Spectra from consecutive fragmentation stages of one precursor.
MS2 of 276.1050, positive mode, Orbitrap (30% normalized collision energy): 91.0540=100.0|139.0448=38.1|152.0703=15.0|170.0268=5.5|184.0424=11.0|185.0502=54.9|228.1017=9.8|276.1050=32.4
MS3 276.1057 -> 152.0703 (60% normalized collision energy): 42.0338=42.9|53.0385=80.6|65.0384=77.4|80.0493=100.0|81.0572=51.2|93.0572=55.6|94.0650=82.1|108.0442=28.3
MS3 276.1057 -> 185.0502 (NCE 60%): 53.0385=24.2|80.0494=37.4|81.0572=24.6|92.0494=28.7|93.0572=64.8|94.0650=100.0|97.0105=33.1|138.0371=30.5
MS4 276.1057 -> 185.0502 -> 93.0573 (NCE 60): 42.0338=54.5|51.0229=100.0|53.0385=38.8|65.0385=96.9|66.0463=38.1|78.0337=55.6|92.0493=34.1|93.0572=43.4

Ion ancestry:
C15H18NO2S+ -(C7H8S)-> C8H10NO2+
C15H18NO2S+ -(C7H7)-> C8H11NO2S+ -(C2H4O2S)-> C6H7N+
ADDUCT: [M+H]+
FORMULA: C15H17NO2S
SMILES: COc1cc(C)nc(OC)c1SCc1ccccc1
